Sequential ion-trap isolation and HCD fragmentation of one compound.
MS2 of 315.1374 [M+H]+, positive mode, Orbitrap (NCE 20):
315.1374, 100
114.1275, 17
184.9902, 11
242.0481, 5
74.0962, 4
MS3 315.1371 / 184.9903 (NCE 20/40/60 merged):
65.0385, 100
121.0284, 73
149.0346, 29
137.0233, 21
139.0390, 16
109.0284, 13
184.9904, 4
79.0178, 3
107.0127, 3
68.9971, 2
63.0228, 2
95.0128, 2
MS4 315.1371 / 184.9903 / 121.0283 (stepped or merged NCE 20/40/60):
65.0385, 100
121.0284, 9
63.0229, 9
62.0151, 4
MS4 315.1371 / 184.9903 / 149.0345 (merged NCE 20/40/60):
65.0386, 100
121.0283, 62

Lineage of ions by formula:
C14H23N2O4S+, minus C7H18N2 gives C7H5O4S+, minus O2S gives C7H5O2+
{"formula": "C14H22N2O4S", "smiles": "CCN(CC)C(C)CNS(=O)(=O)c1ccc2c(c1)OCO2"}
